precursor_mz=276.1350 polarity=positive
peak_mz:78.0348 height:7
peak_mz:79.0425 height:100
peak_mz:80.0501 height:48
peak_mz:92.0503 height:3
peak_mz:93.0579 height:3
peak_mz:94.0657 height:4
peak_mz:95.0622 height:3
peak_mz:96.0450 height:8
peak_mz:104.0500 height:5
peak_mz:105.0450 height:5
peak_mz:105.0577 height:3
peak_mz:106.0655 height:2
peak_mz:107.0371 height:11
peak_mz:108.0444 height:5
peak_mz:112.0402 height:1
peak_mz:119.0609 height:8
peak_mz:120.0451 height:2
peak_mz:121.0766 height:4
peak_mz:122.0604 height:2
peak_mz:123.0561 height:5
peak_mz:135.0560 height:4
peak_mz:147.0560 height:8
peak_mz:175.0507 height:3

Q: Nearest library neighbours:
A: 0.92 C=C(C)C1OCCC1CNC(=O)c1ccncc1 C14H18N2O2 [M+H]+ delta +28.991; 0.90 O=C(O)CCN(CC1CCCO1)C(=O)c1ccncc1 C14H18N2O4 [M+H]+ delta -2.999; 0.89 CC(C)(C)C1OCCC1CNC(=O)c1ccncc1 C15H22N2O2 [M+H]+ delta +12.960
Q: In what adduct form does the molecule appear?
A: [M+H]+
Q: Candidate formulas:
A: C14H17N3O3 (+2.7 ppm), C9H18ClN7O (+5.8 ppm), C11H21N3O3S (-9.6 ppm); 17 CHNOPSFCl formulas within 10 ppm
Q: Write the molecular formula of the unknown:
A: C14H17N3O3
Q: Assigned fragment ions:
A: 147.0560 C8H7N2O+; 107.0371 C6H5NO+; 96.0450 C5H6NO+; 80.0501 C5H6N+; 79.0425 C5H5N+
Q: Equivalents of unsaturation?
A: 8
Q: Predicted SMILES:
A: c1cnccc1C(=O)N(CCC)C1CC(=O)N(C)C1=O
Q: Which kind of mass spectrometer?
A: Bruker timsTOF Pro 2
Q: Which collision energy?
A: 60 eV
Q: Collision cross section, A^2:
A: 170.6
